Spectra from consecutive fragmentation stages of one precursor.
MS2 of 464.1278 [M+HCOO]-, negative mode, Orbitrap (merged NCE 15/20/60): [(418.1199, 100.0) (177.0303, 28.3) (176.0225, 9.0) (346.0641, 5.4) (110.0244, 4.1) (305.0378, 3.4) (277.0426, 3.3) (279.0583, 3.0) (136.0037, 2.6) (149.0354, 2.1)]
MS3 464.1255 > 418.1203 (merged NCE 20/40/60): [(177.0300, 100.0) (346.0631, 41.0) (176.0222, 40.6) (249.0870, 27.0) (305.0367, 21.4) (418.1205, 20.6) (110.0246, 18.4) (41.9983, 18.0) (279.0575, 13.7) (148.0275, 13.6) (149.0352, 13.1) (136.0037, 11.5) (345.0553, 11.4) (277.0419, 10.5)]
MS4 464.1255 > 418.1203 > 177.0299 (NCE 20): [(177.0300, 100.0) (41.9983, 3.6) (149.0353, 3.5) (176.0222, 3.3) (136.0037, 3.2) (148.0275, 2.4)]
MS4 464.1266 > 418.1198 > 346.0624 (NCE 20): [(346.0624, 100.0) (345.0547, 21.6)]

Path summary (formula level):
C21H20F2N3O7- -(CH2O2)-> C20H18F2N3O5- -(C12H13F2NO2)-> C8H5N2O3-
C21H20F2N3O7- -(CH2O2)-> C20H18F2N3O5- -(CH9FO2)-> C19H9FN3O3-
- What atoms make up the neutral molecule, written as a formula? C20H19F2N3O5
- Candidate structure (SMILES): c1cc(CNC(=O)c2cn3c(c(O)c2=O)C(=O)N2C(C)CCOC2C3)c(F)cc1F
- What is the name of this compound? Dolutegravir
